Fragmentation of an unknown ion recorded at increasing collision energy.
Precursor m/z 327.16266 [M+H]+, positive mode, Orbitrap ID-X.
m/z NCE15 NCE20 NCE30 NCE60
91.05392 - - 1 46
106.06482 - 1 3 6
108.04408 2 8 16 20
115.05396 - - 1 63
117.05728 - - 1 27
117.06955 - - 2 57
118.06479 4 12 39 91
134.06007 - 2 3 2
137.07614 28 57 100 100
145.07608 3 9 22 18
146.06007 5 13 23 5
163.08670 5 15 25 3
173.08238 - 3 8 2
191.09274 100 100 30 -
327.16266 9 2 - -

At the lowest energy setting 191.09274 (C9H11N4O+) is the base peak; at the highest, 137.07614 (C9H10F+) is.
1. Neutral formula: C18H19FN4O
2. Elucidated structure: n1ccccc1C(O)Cc1cn(C(C)c2ccc(F)cc2C)nn1
